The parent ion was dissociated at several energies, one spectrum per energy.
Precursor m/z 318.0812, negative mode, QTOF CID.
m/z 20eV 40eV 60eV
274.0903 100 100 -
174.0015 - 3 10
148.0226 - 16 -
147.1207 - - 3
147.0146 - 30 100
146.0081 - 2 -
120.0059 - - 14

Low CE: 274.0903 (C15H16NO2S-) most intense. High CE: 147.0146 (C8H5NS-) most intense.
Question: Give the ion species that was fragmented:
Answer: [M-H]-
Question: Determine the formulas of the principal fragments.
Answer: 274.0903 C15H16NO2S-; 174.0015 C9H4NOS-; 148.0226 C8H6NS-; 147.0146 C8H5NS-
Question: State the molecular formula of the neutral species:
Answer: C16H17NO4S
Question: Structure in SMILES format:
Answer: O=C(COC1CCCC1)Nc1ccc2sc(C(=O)O)cc2c1
